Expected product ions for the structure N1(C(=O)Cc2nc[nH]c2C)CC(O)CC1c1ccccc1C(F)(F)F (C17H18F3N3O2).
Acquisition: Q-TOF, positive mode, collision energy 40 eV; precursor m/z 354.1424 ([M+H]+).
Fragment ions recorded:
strong (>30%): 95.061
medium (5-30%): 123.056 174.072 194.078 232.095
weak (<5%): 141.067 147.062 164.083 182.093 192.082 214.084
CCS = 176.7
